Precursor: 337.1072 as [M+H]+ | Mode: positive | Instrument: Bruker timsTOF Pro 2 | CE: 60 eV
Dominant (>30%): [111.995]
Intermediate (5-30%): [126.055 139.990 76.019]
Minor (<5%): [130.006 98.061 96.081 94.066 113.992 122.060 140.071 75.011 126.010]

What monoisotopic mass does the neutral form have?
336.0989
Candidate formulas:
C15H17ClN4O3 (+3.0 ppm), C13H13FN6O4 (+5.0 ppm), C16H12N6O3 (+8.4 ppm), C16H20N2O2S2 (+9.8 ppm); 94 CHNOPSFCl formulas within 10 ppm
Proposed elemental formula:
C15H17ClN4O3
Annotate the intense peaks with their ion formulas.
139.990 C6H3ClNO+; 126.055 C6H8NO2+; 111.995 C5H3ClN+; 76.019 C5H2N+
From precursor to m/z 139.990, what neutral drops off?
C9H15N3O2
SMILES:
CNC(=O)C1CC(=O)N(C2CN(C(=O)c3ccc(Cl)cn3)C2)C1
